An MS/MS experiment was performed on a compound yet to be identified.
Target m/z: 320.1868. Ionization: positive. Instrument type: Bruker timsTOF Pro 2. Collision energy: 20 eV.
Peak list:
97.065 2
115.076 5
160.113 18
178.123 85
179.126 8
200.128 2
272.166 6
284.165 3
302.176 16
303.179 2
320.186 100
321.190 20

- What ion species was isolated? [M+H]+
- Elemental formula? C18H25NO4
- Identify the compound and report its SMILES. CC1CN(C(=O)C(O)C2CCOCC2)CC(c2ccccc2)O1
